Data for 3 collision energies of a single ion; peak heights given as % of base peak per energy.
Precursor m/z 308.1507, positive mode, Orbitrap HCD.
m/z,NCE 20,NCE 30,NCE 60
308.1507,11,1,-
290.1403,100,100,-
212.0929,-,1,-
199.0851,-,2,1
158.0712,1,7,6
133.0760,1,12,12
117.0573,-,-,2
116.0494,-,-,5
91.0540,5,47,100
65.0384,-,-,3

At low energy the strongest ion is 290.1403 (C17H16N5+), but at high energy 91.0540 (C7H7+) outgrows it.
Question: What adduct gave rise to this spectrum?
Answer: [M+H]+
Question: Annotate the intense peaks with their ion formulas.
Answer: 290.1403 C17H16N5+; 91.0540 C7H7+
Question: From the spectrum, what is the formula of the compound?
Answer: C17H17N5O
Question: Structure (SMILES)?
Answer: Nc1nc(NCc2ccccc2)nc(-c2ccccc2CO)n1
Question: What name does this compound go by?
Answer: Ogerin
